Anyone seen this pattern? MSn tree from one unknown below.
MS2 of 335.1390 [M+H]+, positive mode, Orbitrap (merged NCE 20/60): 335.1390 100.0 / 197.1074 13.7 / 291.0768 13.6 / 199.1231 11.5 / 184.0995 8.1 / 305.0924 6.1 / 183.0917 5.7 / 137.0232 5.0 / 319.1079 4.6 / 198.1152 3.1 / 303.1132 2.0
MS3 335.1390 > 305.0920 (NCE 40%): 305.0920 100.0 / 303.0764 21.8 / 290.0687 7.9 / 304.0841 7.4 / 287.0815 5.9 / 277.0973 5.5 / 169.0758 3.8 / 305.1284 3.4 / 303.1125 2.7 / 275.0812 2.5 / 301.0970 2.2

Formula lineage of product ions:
C20H19N2O3+ -(C2H6)-> C18H13N2O3+
{"formula": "C20H18N2O3", "smiles": "CC(C)c1oc2cc(O)ccc2c(=O)c1-c1nc2ccccc2n1C"}
